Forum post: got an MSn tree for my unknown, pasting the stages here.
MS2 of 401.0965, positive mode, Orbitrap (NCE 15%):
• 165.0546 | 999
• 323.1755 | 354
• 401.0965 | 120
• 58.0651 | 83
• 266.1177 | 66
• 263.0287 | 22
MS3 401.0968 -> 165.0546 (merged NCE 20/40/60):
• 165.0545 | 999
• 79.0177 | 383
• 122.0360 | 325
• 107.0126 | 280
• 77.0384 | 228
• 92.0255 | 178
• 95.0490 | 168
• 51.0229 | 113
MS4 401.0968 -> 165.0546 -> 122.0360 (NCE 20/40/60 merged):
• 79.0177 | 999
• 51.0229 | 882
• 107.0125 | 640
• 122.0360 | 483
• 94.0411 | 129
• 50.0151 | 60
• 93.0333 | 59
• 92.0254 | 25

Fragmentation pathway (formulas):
C20H18FN2O4S+ -(C11H9FN2OS)-> C9H9O3+ -(C2H3O)-> C7H6O2+
Which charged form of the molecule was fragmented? [M+H]+. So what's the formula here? C20H17FN2O4S. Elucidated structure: COc1ccc(OC)c(C(=O)CSc2nccn(-c3cccc(F)c3)c2=O)c1.
